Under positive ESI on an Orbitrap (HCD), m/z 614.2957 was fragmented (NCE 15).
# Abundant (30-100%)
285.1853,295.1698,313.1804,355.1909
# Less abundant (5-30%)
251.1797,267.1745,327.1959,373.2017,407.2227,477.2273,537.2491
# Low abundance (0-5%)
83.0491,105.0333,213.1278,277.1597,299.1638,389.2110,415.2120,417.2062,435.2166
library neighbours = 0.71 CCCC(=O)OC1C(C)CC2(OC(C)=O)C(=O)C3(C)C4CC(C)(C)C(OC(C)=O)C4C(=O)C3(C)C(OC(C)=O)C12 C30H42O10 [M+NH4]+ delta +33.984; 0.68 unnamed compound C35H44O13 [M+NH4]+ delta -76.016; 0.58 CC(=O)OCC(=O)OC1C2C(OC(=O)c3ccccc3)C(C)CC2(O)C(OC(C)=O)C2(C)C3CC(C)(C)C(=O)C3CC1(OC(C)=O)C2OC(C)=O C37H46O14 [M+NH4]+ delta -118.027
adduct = [M+NH4]+
candidate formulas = C33H40O10 (-0.5 ppm), C28H44Cl2F6O2 (-0.6 ppm), C27H45ClO12 (+3.2 ppm), C32H39Cl2FN6 (+3.6 ppm), C25H47Cl2N6O2PS (+3.8 ppm); 281 CHNOPSFCl formulas within 5 ppm
formula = C33H40O10
precursor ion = C33H44NO10+
fragments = 537.2491 C31H37O8+; 477.2273 C29H33O6+; 373.2017 C22H29O5+; 355.1909 C22H27O4+; 105.0333 C7H5O+
diagnostic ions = 105.0333 = benzoyl
class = Lipids and lipid-like molecules > Prenol lipids > Diterpenoids
smiles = CC(=O)OC1C(C)=CC(=O)C(OC(C)=O)C(C)(C)C=CC(C)C(=O)C2(OC(C)=O)CC(C)C(OC(=O)c3ccccc3)C12
